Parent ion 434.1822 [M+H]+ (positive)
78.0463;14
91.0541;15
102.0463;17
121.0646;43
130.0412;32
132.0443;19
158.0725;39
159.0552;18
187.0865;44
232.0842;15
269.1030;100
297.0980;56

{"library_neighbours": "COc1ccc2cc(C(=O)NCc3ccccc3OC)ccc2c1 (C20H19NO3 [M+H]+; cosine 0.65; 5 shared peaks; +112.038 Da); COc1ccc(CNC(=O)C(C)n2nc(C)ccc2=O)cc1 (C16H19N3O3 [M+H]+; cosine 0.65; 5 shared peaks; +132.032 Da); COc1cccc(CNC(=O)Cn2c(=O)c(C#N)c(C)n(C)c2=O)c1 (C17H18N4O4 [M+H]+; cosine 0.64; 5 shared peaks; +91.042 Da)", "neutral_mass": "433.1750", "candidate_formulas": "C23H23N5O4 (-0.2 ppm), C16H37ClN3O2PS2 (-0.9 ppm), C12H28FN7O7S (-1.3 ppm), C14H31N3O10S (+4.4 ppm); 75 CHNOPSFCl formulas within 5 ppm", "formula": "C23H23N5O4", "smiles": "CCOc1ccc(-c2cc3c(=O)n(CC(=O)NCc4cccc(OC)c4)ncn3n2)cc1", "instrument": "Orbitrap ID-X, MSn scans merged into one pseudo-MS2", "collision_energy": "NCE 15/20/40/60 merged"}
